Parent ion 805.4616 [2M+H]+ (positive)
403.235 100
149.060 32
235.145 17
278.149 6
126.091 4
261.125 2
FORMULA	C21H30N4O4
FRAGMENTS	403.235 C21H31N4O4+; 235.145 C13H19N2O2+; 149.060 C9H9O2+
GROUPS	amide; lactam; methoxy; urea; benzene ring; piperazine
SMILES	CCCN1CC(NC(=O)N2CCN(C(=O)c3ccc(C)c(OC)c3)CC2)CC1=O
INSTRUMENT	Bruker timsTOF Pro 2
COLLISION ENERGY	40 eV
CCS	273.6
